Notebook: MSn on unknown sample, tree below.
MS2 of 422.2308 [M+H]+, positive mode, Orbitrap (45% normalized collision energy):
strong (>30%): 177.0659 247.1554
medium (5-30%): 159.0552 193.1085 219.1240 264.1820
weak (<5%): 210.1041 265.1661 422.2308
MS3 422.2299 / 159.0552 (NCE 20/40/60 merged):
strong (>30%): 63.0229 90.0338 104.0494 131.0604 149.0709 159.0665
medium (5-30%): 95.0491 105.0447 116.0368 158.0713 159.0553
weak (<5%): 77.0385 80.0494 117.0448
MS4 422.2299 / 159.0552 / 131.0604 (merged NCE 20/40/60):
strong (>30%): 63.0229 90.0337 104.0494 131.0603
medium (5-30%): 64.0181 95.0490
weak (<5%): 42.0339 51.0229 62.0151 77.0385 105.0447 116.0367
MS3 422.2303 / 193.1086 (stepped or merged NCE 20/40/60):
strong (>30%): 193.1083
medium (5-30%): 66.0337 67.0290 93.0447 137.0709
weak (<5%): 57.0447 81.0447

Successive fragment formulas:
C22H28N7O2+, minus C13H21N5O gives C9H7N2O+, minus CO gives C8H7N2+
C22H28N7O2+, minus C13H15N3O gives C9H13N4O+
Question: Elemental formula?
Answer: C22H27N7O2
Question: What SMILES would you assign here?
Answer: Cc1nc2c(C(=O)NC3CCCN(c4cc(N5CCOCC5)ncn4)C3)cccc2[nH]1
